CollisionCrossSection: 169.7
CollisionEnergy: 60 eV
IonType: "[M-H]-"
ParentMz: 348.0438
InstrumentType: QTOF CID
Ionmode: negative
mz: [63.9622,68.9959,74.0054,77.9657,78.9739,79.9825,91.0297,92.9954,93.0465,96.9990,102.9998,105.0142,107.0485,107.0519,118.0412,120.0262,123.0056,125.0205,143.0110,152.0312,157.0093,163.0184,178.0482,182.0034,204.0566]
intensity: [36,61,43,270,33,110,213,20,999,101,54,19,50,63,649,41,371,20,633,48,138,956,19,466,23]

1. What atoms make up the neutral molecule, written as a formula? C13H11F4N3O2S
2. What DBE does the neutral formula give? 8
3. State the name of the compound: 2-({[4-fluoro-2-(trifluoromethyl)phenyl]methyl}amino)pyridine-3-sulfonamide
4. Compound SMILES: c1(F)ccc(CNc2ncccc2S(N)(=O)=O)c(C(F)(F)F)c1
